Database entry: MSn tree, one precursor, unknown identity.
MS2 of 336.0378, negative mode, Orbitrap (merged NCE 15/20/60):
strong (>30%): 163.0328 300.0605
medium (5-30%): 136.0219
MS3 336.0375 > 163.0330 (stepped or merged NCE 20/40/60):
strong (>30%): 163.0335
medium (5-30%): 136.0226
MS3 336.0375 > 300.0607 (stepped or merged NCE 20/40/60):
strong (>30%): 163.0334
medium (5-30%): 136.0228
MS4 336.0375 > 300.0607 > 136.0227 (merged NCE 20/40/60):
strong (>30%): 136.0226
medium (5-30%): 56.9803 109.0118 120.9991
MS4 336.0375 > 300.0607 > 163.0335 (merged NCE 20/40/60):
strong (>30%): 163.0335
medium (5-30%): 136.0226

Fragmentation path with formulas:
C15H12ClFN3OS- -(ClH)-> C15H11FN3OS- -(C8H5FN2O)-> C7H6NS-
C15H12ClFN3OS- -(ClH)-> C15H11FN3OS- -(C7H4FNO)-> C8H7N2S-
{"adduct": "[M+Cl]-", "formula": "C15H12FN3OS", "smiles": "c1cc(NC(=O)Nc2nc3ccc(C)cc3s2)ccc1F"}
